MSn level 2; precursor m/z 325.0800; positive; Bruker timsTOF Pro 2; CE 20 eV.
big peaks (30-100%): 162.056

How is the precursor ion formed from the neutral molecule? [M+H]+
If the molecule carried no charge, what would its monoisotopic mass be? 324.0722
Which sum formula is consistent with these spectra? C15H11F3N2O3
Identify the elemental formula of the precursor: C15H12F3N2O3+
Please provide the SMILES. Cc1oc(-c2ccco2)nc1Cn1cccc(C(F)(F)F)c1=O
